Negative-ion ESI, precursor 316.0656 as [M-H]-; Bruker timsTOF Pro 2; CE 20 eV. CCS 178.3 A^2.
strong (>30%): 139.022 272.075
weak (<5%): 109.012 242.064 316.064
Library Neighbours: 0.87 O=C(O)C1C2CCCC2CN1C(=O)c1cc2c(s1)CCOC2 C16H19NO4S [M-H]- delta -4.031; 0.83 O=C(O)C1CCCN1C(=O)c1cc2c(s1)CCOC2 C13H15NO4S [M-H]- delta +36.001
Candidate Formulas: C16H15NO4S (+2.2 ppm), C10H18Cl2FN3O3 (+6.2 ppm), C17H16FNS2 (+6.5 ppm); 58 CHNOPSFCl formulas within 10 ppm
Formula: C16H15NO4S
Precursor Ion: C16H14NO4S-
Rdbe: 10
Smiles: O=C(O)Cc1ccccc1NC(=O)c1cc2c(s1)CCOC2
Name: 2-(2-{4H,6H,7H-thieno[3,2-c]pyran-2-amido}phenyl)acetic acid
